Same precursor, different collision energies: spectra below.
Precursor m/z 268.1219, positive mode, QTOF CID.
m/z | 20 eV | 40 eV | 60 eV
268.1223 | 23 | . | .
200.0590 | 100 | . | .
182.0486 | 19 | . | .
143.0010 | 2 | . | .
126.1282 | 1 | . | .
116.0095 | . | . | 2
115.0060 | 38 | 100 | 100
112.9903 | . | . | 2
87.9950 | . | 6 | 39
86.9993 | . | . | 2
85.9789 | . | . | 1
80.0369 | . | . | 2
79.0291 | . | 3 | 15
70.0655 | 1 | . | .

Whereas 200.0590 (C8H11ClN3O+) is the most intense fragment under gentle conditions, 115.0060 (C4H4ClN2+) prevails under harsh ones.
adduct: [M+H]+
fragments: 200.0590 C8H11ClN3O+; 182.0486 C8H9ClN3+; 115.0060 C4H4ClN2+; 79.0291 C4H3N2+
formula: C13H18ClN3O
smiles: n1(CC(=O)N(C2CCCC2)C2CC2)cc(Cl)cn1
